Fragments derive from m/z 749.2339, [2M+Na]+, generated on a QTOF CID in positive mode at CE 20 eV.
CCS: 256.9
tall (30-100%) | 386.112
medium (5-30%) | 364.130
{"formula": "C20H17N3O4"}
